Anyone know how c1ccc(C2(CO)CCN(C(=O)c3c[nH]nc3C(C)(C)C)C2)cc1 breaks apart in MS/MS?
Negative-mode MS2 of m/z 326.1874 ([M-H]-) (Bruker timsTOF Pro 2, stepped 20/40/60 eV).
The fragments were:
{x:107.0620; rel:3 | x:117.0700; rel:2 | x:123.0932; rel:36 | x:144.0827; rel:3 | x:166.0983; rel:12 | x:178.0991; rel:14 | x:296.1773; rel:57 | x:326.1881; rel:100}
